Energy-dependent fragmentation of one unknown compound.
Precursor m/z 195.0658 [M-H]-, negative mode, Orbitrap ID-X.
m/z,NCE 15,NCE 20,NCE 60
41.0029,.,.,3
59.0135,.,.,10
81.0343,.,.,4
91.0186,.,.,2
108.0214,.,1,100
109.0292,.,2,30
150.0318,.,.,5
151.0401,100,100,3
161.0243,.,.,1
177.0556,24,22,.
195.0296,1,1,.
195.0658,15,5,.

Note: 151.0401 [C8H7O3-] is the top peak at low CE, replaced by 108.0214 [C6H4O2-] once the energy is high.
Question: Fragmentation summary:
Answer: 177.0556 C10H9O3-, 151.0401 C8H7O3-, 109.0292 C6H5O2-, 108.0214 C6H4O2-
Question: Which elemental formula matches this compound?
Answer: C10H12O4
Question: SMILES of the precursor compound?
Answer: CC(O)CC(=O)c1cc(O)ccc1O
